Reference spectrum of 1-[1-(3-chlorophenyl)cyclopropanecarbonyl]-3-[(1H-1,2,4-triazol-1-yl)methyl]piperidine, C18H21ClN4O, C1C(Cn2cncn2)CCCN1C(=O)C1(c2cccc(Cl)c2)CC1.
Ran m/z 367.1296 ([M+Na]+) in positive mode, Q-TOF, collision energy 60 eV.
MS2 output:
strong (>30%): 162.0904 [C10H12NO+]
medium (5-30%): 162.0546 289.0997
weak (<5%): 167.9758 233.9854 302.0739
CCS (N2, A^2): 185.4
